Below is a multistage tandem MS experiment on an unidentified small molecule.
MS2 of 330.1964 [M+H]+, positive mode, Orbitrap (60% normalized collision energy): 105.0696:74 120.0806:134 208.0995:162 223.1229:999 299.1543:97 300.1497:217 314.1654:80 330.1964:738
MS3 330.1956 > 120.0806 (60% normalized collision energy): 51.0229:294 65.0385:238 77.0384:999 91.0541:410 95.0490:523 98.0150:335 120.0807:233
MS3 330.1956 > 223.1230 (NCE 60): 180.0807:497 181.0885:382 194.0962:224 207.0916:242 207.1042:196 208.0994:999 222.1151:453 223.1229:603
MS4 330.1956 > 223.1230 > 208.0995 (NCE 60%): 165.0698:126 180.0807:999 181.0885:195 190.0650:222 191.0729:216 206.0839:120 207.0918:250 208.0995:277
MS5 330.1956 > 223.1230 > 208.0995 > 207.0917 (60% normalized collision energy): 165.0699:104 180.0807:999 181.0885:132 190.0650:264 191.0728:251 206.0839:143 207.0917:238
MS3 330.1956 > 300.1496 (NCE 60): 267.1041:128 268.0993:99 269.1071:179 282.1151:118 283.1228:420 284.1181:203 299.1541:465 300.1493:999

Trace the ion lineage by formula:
C22H24N3+ -(C14H14N2)-> C8H10N+
C22H24N3+ -(C7H9N)-> C15H15N2+ -(CH3)-> C14H12N2+ -(H)-> C14H11N2+
C22H24N3+ -(C2H6)-> C20H18N3+
Question: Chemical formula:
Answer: C22H23N3
Question: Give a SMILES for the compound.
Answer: CC1=CC(=C(c2ccc(N)c(C)c2)c2ccc(N)c(C)c2)C=CC1=N
Question: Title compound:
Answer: new fuchsin free base
